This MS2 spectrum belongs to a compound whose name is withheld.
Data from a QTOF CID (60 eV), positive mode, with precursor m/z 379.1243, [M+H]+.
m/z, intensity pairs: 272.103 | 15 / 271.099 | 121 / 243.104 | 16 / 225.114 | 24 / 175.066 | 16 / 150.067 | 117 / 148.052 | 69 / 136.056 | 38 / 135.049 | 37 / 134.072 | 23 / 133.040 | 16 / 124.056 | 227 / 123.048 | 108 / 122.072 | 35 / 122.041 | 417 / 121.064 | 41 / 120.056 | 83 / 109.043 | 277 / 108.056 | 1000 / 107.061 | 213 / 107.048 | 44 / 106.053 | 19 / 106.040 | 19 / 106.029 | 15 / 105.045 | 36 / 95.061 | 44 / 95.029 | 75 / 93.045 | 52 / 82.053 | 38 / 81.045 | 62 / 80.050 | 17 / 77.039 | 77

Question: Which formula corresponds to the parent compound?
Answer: C17H19FN4O3S
Question: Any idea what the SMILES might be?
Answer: CC(C)S(=O)(=O)N(Cc1cc(-c2cnn(C)c2)no1)c1ccccc1F
